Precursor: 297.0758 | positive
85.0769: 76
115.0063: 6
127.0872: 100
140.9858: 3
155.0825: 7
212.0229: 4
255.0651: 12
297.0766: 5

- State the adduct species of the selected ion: [M+H]+
- Neutral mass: 296.0676
- Formula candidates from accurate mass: C13H8F4N4 (0.0 ppm), C9H13F5O5 (+0.7 ppm), C12H13ClN4O3 (+3.1 ppm), C12H21ClO2S2 (+4.6 ppm), C18H13FOS (+4.8 ppm); 59 CHNOPSFCl formulas within 10 ppm
- What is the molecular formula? C12H13ClN4O3
- Predicted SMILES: CC(=O)N1CCC(N)(c2nc(-c3ccc(Cl)o3)no2)C1
- Instrument: Bruker timsTOF Pro 2
- Which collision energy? stepped 20/40/60 eV
- Collision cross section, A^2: 170.0
